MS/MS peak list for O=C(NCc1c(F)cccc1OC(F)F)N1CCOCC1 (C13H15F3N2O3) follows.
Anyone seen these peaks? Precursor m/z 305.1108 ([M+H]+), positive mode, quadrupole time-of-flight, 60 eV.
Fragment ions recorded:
127.036 999
125.040 629 C7H6FO+
107.030 162
101.021 149
77.039 118
97.045 110
88.077 86 C4H10NO+
70.030 57 C3H4NO+
95.030 41
83.030 23 C5H4F+
109.045 21
